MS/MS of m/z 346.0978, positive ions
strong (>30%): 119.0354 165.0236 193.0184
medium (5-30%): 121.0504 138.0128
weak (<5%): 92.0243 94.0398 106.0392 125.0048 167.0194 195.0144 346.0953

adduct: [M+H]+
formula: C15H15N5O3S
smiles: n1c[nH]c2ncnc(SCC(=O)Nc3ccc(OC)c(OC)c3)c12
instrument: Bruker timsTOF Pro 2
collision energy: 20/40/60 eV combined
ccs: 182.6
